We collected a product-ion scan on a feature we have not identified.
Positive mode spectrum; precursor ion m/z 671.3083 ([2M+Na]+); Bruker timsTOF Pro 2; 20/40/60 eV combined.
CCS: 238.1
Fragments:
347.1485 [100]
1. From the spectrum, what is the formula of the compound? C15H21FN4O3
2. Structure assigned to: 2-(carbamoylamino)-N-{[(4-fluorophenyl)carbamoyl]methyl}-N-(propan-2-yl)propanamide
3. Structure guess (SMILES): CC(NC(N)=O)C(=O)N(CC(=O)Nc1ccc(F)cc1)C(C)C
